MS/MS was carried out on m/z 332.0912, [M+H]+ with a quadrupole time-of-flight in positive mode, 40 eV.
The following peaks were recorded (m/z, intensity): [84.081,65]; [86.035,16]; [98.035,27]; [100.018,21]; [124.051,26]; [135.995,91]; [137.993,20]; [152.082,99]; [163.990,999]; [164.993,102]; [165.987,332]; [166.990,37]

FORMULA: C15H14ClN5O2
GROUPS: amide; nitrile; benzene ring; piperidine; aryl chloride
SMILES: N#Cc1ccc(Cl)c(C(=O)N2CCCCC2c2nc(=O)[nH][nH]2)c1
NAME: 4-chloro-3-[2-(5-oxo-2,5-dihydro-1H-1,2,4-triazol-3-yl)piperidine-1-carbonyl]benzonitrile
